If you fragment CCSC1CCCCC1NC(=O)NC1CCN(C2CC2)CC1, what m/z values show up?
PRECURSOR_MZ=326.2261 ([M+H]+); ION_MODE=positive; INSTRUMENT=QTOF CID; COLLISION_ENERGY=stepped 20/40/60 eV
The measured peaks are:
81.070:136,124.113:269,143.090:60,160.116:144,167.119:999,326.226:307.
Collision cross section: 183.2
